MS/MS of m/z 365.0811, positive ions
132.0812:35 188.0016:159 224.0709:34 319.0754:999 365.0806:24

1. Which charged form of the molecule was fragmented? [M+H]+
2. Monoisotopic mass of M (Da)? 364.0729
3. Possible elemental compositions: C24H12O4 (+0.7 ppm), C18H18Cl2N2O2 (-1.9 ppm), C16H16N2O6S (+2.5 ppm), C9H11ClF2N10O2 (+4.2 ppm); 146 CHNOPSFCl formulas within 10 ppm
4. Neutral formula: C16H16N2O6S
5. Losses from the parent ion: CH2O2 (formic acid (or H2O + CO)) to 319.0754
6. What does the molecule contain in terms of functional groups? carboxylic acid, amide, sulfonamide, benzene ring, furan
7. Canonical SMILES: CNS(=O)(=O)c1ccc(C(=O)N2Cc3ccccc3CC2C(=O)O)o1
8. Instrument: Bruker timsTOF Pro 2
9. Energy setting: 20 eV
10. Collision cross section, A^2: 182.0
